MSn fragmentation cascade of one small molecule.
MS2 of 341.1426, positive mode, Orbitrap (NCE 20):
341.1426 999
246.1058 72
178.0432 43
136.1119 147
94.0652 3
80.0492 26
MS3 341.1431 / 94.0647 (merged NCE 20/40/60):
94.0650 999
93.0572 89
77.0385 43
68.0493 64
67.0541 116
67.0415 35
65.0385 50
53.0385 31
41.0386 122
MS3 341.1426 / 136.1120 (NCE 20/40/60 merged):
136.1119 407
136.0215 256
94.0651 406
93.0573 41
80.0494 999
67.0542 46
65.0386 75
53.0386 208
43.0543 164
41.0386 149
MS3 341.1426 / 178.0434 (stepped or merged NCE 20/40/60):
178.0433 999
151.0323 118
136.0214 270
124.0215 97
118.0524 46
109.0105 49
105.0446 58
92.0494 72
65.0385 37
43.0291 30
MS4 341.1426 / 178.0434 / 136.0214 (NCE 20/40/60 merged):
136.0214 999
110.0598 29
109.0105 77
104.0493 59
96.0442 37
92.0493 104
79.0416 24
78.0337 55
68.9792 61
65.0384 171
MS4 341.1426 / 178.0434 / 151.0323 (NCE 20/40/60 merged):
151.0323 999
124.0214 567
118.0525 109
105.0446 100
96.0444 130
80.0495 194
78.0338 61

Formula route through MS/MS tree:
C18H21N4OS+, minus C12H13N3OS gives C6H8N+
C18H21N4OS+, minus C9H7N3OS gives C9H14N+
C18H21N4OS+, minus C10H13NO gives C8H8N3S+, minus CH2N2 gives C7H6NS+
C18H21N4OS+, minus C10H13NO gives C8H8N3S+, minus CHN gives C7H7N2S+
Question: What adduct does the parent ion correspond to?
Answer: [M+H]+
Question: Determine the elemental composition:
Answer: C18H20N4OS
Question: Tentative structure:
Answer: CC(C)CC(C(=O)Nc1nc(-c2cccnc2)cs1)n1cccc1
